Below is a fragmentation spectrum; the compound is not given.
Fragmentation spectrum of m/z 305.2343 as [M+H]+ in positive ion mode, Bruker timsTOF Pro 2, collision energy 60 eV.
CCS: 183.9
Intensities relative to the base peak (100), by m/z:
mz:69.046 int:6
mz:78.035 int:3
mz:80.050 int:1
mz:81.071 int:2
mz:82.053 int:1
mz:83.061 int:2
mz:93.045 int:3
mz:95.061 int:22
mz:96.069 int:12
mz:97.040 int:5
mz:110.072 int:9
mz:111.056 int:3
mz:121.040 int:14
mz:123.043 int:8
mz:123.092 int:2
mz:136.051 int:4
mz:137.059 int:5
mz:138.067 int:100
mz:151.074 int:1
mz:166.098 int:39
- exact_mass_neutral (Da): 304.2263
- Exercise: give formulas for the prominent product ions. 166.098 C8H12N3O+; 138.067 C6H8N3O+; 121.040 C6H5N2O+; 96.069 C5H8N2+; 95.061 C5H7N2+
- From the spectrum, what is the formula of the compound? C17H28N4O
- Structure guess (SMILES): CCn1nc(C)c(NC(=O)NC2CC2C2CCCCC2)c1C
